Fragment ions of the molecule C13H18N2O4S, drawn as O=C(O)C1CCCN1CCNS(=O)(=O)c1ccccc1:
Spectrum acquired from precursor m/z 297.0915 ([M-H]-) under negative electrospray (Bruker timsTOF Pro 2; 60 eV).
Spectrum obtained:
big peaks [30-100%] | 78.974 [HNO2S-], 92.052 [C6H6N-], 141.002 [C6H5O2S-], 156.012 [C6H6NO2S-]
mid-size peaks [5-30%] | 77.040 [C6H5-], 79.981 [H2NO2S-], 93.036 [C6H5O-], 114.056 [C5H8NO2-]
small peaks [0-5%] | 63.965, 64.970 [HO2S-]
CCS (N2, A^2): 164.7
